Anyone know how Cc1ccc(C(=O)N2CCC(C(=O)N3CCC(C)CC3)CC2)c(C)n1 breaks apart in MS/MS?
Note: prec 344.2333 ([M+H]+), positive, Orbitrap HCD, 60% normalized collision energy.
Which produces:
- High [>30%]: 106.0647 [C7H8N+], 134.0596 [C8H8NO+]
- Mid [5-30%]: 124.0753 [C7H10NO+], 136.0753 [C8H10NO+], 100.1117 [C6H14N+], 79.0539 [C6H7+], 112.0753 [C6H10NO+]
- Low [<5%]: 82.0647 [C5H8N+], 108.0804 [C7H10N+], 84.0804 [C5H10N+], 95.0487 [C6H7O+]
